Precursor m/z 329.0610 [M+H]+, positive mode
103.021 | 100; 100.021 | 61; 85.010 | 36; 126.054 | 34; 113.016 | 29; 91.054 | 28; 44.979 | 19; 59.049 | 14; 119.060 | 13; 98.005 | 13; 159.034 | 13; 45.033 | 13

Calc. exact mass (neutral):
328.0551
Formula:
C13H16N2O4S2
Which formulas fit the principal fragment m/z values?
126.054 C6H8NO2+; 113.016 C4H5N2S+; 103.021 C4H7OS+; 100.021 C4H6NS+; 91.054 C7H7+; 85.010 C4H5S+; 59.049 C3H7O+; 44.979 CHS+
Groups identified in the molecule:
ester, methoxy, sulfonamide, thioether, benzene ring
Proposed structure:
c1(C)ccc(S(=O)(=O)NN=C2CSC(C(=O)OC)C2)cc1
MS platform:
Orbitrap ID-X
Collision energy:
NCE 60%
